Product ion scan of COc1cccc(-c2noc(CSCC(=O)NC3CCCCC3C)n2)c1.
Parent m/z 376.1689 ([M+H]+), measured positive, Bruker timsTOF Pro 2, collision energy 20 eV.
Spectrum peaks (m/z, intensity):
**+++, > 30 %** 200.1109 [C10H18NOS+], 228.1058, 376.1702 [C19H26N3O3S+]
**++, 5–30 %** 97.1016 [C7H13+], 104.0168 [C3H6NOS+], 132.0117, 149.0715 [C8H9N2O+], 186.0950 [C9H16NOS+], 191.0817 [C10H11N2O2+], 202.1083, 235.0535 [C11H11N2O2S+], 280.0751 [C12H14N3O3S+]
**+, ≤ 5 %** 230.1032, 262.0641 [C12H12N3O2S+], 263.0484 [C12H11N2O3S+]
